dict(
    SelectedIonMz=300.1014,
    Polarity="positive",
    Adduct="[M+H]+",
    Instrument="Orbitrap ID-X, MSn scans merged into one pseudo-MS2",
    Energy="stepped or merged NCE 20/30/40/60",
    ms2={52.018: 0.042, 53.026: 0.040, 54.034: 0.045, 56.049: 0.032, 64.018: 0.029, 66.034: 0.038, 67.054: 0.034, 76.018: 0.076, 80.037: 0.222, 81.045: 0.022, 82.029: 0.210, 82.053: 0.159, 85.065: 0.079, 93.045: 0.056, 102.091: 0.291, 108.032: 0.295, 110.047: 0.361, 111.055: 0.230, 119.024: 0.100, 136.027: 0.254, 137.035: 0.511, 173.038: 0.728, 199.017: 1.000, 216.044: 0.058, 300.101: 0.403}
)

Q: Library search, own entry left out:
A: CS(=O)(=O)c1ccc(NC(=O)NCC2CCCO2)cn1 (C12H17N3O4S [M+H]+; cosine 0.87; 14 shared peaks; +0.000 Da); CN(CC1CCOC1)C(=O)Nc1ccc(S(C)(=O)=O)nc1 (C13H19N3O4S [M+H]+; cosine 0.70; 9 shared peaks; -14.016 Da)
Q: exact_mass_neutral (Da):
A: 299.0940
Q: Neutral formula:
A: C12H17N3O4S
Q: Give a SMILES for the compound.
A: CS(=O)(=O)c1ccc(NC(=O)NC2CCOCC2)cn1
